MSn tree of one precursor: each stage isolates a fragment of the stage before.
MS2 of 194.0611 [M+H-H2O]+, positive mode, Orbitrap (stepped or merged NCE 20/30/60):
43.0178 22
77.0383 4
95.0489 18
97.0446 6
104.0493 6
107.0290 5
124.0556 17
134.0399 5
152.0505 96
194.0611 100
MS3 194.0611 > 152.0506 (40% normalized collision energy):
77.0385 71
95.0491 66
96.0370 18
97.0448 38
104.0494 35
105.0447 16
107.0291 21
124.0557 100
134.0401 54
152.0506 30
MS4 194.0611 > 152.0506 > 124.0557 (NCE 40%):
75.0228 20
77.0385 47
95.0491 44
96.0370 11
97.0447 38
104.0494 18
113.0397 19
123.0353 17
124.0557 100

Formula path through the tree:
C10H9FNO2+ -(C2H2O)-> C8H7FNO+ -(CO)-> C7H7FN+
1. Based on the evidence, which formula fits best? C10H10FNO3
2. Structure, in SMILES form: CC(=O)N(C)c1c(F)cccc1C(=O)O
